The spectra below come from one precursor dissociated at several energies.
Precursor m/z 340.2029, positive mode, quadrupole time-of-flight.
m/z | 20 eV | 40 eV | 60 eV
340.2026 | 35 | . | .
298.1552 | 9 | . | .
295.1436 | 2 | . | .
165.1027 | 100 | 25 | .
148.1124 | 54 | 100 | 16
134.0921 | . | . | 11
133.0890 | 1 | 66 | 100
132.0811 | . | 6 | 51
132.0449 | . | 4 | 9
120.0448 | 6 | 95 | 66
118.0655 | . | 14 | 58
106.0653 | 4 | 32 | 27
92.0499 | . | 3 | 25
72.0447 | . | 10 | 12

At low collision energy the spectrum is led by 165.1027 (C9H13N2O+); at high energy, 133.0890 (C9H11N+) takes over.
Fragmented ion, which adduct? [M+H]+. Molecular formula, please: C20H25N3O2. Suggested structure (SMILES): CC(C)c1ccccc1NCC(=O)Nc1ccc(C(=O)N(C)C)cc1. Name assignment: N,N-dimethyl-4-(2-{[2-(propan-2-yl)phenyl]amino}acetamido)benzamide.
